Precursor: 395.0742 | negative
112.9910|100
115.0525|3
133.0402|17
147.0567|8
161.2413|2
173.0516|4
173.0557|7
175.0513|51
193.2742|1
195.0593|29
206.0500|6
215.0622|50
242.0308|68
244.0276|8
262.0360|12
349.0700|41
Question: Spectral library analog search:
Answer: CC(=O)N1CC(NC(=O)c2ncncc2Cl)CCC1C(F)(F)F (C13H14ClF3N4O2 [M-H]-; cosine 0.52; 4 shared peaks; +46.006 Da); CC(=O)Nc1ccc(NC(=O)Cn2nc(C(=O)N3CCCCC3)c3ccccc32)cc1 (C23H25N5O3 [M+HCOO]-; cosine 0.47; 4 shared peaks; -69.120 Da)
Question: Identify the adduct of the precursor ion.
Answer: [M+HCOO]-
Question: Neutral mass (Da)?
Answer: 350.0757
Question: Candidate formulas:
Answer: C13H14ClF3N4O2 (+0.7 ppm), C11H10F4N6O3 (+2.7 ppm), C20H14O6 (-8.7 ppm); 124 CHNOPSFCl formulas within 10 ppm
Question: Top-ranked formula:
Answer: C13H14ClF3N4O2
Question: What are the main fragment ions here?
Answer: 349.0700 C13H13ClF3N4O2-; 262.0360 C10H8ClF3N3-; 147.0567 C8H7N2O-; 112.9910 C4H2ClN2-
Question: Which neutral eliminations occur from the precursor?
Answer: CH2O2 (formic acid from the adduct) to 349.0700
Question: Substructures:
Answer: amide, piperidine, pyrimidine, trifluoromethyl, aryl chloride
Question: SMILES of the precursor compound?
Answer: CC(=O)NC1CCC(C(F)(F)F)N(C(=O)c2ncncc2Cl)C1
Question: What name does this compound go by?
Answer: N-[1-(5-chloropyrimidine-4-carbonyl)-6-(trifluoromethyl)piperidin-3-yl]acetamide
Question: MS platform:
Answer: Bruker timsTOF Pro 2
Question: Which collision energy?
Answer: 40 eV
Question: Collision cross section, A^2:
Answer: 189.2
